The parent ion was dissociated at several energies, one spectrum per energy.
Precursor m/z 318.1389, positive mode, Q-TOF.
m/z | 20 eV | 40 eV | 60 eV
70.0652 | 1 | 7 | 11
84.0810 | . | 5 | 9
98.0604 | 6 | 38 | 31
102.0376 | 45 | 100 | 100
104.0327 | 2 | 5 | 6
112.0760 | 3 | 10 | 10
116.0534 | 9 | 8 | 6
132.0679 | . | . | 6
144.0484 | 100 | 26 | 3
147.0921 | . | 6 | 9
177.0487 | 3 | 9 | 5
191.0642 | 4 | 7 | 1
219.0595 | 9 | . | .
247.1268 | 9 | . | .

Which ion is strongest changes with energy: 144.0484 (C6H10NOS+) at the low end, 102.0376 (C4H8NS+) at the high end.
{"adduct": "[M+H]+", "fragments": "144.0484 C6H10NOS+, 112.0760 C6H10NO+, 102.0376 C4H8NS+, 98.0604 C5H8NO+, 70.0652 C4H8N+", "formula": "C15H19N5OS", "smiles": "Cc1ccc(-n2nnnc2SCC(=O)N2CCCC2)cc1C"}
